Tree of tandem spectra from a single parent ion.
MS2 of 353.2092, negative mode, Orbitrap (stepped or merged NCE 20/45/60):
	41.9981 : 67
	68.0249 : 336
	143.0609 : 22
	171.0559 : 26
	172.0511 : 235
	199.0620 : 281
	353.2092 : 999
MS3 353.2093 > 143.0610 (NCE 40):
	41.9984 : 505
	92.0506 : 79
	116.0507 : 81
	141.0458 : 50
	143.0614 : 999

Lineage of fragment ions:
C19H25N6O- -(C10H18N4O)-> C9H7N2-
Question: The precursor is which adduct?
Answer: [M-H]-
Question: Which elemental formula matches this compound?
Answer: C19H26N6O
Question: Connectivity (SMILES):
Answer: C1(N2CCCC2)CCCN(C(=O)Nc2cccc(Cn3cncn3)c2)C1
